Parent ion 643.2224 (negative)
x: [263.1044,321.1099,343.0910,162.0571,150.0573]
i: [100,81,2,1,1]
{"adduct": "[2M-H]-", "formula": "C15H18N2O6", "fragments": "321.1099 C15H17N2O6-, 263.1044 C13H15N2O4-", "name": "2-{4-[2-(methylcarbamoyl)morpholine-4-carbonyl]phenoxy}acetic acid", "smiles": "C(=O)(O)COc1ccc(C(=O)N2CCOC(C(=O)NC)C2)cc1", "instrument": "Bruker timsTOF Pro 2", "collision_energy": "20/40/60 eV combined", "ccs": "237.2"}
